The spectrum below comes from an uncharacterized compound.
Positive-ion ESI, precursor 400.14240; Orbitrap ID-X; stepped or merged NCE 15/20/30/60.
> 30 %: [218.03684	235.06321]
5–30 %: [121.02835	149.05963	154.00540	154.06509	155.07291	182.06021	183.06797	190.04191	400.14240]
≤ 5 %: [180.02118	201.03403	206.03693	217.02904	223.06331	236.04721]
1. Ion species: [M+H]+
2. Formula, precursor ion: C21H23ClN3O3+
3. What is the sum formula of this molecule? C21H22ClN3O3
4. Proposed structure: CCOc1ccc(C(=O)N2CCC3(CC2)NC(=O)c2cccc(Cl)c2N3)cc1
5. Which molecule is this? 8'-CHLORO-1-(4-ETHOXYBENZOYL)-3',4'-DIHYDRO-1'H-SPIRO[PIPERIDINE-4,2'-QUINAZOLIN]-4'-ONE
